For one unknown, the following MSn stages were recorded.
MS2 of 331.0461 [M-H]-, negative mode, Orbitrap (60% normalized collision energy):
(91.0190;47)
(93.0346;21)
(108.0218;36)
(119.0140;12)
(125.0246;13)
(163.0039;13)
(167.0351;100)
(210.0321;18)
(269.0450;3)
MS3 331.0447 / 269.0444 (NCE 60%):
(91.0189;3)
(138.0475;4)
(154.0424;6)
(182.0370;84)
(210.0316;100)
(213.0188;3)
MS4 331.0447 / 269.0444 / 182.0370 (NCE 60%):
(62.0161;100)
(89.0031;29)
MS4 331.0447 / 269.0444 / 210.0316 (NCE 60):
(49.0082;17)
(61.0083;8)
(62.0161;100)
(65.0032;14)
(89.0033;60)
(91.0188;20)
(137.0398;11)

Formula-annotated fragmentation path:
C16H11O8-, minus CH2O3 gives C15H9O5-, minus C3H3O3 gives C12H6O2-
C16H11O8-, minus CH2O3 gives C15H9O5-, minus C2H3O2 gives C13H6O3-
FORMULA: C16H12O8
CLASS: Benzenoids > Benzene and substituted derivatives > Benzophenones
SMILES: COC(=O)c1cc(O)c(C(=O)c2c(O)cccc2C(=O)O)c(O)c1
NAME: 2-(2,6-dihydroxy-4-methoxycarbonylbenzoyl)-3-hydroxybenzoic acid
